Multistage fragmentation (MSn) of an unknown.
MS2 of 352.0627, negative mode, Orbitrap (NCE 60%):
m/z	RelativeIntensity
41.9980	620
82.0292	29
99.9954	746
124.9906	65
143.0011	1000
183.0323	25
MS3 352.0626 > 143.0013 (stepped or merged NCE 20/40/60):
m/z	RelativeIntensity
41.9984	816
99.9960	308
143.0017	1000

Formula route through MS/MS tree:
C16H16Cl2N3O2- -(C11H12ClNO)-> C5H4ClN2O-
{"adduct": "[M+Cl]-", "formula": "C16H16ClN3O2", "smiles": "O=C1CCC(NC(=O)c2cc(Cl)c[nH]2)C(c2ccccc2)N1", "name": "rac-4-chloro-N-[(2R,3S)-6-oxo-2-phenylpiperidin-3-yl]-1H-pyrrole-2-carboxamide"}
